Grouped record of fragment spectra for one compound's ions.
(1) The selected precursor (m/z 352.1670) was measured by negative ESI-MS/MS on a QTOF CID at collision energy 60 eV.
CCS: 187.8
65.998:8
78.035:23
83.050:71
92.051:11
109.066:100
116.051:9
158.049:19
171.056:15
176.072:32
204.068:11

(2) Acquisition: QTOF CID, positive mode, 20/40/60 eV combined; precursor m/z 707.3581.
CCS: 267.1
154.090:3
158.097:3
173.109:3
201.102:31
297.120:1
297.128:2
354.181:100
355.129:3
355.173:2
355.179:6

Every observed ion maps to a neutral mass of 353.1743 from 352.1670 as [M-H]-; 353.1754 from 707.3581 as [2M+H]+.
formula: C20H23N3O3
fragments: from the [M-H]- precursor, 176.072 C10H10NO2-, 158.049 C9H6N2O-, 109.066 C7H9O-, 83.050 C5H7O-, 78.035 C5H4N-
smiles: CC(C)c1ccoc1C(=O)NC1CC(=O)N(C2CC2)C1c1cccnc1
name: N-[(2S,3R)-1-cyclopropyl-5-oxo-2-(pyridin-3-yl)pyrrolidin-3-yl]-3-(propan-2-yl)furan-2-carboxamide
